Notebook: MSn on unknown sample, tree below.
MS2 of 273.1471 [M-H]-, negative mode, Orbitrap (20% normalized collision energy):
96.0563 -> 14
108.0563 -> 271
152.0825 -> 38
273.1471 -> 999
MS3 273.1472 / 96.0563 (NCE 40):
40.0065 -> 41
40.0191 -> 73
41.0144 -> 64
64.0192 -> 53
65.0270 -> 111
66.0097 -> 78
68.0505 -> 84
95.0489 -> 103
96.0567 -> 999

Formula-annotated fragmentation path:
C13H17N6O-, minus C9H11N3O gives C4H6N3-
Which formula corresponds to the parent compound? C13H18N6O
What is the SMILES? COCc1nc(C)cc(N2CC(c3n[nH]c(C)n3)C2)n1
